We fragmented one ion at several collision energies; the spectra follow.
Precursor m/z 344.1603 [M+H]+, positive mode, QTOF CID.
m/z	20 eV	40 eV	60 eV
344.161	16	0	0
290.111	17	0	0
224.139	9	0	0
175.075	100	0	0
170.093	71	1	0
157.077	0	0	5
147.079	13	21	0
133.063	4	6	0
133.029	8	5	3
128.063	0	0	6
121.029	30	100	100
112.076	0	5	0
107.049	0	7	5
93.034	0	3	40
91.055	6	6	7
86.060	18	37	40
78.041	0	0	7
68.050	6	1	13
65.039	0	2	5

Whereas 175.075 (C11H11O2+) is the most intense fragment under gentle conditions, 121.029 (C7H5O2+) prevails under harsh ones.
1. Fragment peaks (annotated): 175.075 C11H11O2+; 170.093 C7H12N3O2+; 147.079 C10H11O+; 121.029 C7H5O2+; 93.034 C6H5O+; 86.060 C4H8NO+; 68.050 C4H6N+
2. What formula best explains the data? C18H21N3O4
3. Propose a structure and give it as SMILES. Cc1noc(C2CC(O)CN2C(=O)c2ccccc2OC2CCC2)n1
